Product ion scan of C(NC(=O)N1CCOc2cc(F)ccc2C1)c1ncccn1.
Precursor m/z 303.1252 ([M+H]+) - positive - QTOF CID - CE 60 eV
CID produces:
small peaks [below 5%]: m/z 66.035,111.057
mid-size peaks [5-30%]: m/z 77.040,83.030 [C5H4F+],95.030 [C6H4F+],103.055,109.046 [C7H6F+]
big peaks [above 30% of base peak]: m/z 93.046,97.046 [C6H6F+],123.061 [C8H8F+],125.041 [C7H6FO+],136.051
